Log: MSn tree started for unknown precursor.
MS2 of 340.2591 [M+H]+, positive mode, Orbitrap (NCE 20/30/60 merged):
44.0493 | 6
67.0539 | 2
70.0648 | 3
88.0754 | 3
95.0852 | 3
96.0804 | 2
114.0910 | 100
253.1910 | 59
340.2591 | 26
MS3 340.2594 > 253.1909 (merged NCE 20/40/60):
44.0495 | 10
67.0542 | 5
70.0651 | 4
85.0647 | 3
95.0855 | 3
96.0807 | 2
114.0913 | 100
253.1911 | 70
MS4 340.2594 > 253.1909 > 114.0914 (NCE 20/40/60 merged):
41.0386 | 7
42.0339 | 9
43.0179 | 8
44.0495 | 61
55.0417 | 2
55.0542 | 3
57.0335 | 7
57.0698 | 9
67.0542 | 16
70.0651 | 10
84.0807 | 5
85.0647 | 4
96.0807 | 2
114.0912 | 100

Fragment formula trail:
C18H34N3O3+ -(C4H9NO)-> C14H25N2O2+ -(C8H13NO)-> C6H12NO+
{"formula": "C18H33N3O3", "smiles": "C1CCCC(CNC(=O)CN2CCCC2CO)(N2CCOCC2)C1"}
